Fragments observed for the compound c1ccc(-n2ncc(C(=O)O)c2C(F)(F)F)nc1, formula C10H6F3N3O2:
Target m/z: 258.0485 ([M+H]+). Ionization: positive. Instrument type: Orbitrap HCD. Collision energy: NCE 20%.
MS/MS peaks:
96.0442 3
172.0509 3 C9H6N3O+
190.0411 5 C9H5FN3O+
218.0360 64 C10H5FN3O2+
238.0421 100 C10H6F2N3O2+
258.0482 50 C10H7F3N3O2+
